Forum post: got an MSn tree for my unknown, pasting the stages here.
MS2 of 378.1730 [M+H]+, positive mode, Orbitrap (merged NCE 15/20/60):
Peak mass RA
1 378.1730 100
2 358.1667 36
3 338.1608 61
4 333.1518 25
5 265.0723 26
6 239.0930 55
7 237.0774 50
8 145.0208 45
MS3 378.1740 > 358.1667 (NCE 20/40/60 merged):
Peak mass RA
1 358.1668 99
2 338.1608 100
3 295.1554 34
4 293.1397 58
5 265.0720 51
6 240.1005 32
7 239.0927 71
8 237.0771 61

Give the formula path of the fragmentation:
C18H22F2N5O2+ -(FH)-> C18H21FN5O2+
Question: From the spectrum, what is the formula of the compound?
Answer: C18H21F2N5O2
Question: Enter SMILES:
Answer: CC(C)Cn1ncc(C(=O)Nc2ccc3c(c2)CCN3C(N)=O)c1C(F)F
